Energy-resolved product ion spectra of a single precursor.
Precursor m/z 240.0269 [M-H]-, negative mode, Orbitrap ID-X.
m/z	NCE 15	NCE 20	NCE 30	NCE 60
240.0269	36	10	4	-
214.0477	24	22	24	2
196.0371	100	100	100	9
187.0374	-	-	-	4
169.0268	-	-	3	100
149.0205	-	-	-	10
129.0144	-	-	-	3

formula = C11H6F3NO2
smiles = O=C(O)c1cncc2c(C(F)(F)F)cccc12
